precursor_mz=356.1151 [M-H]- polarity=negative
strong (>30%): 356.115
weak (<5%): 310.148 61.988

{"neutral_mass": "357.1226", "formula": "C20H15N5O2", "instrument": "Orbitrap ID-X", "collision_energy": "NCE 20"}
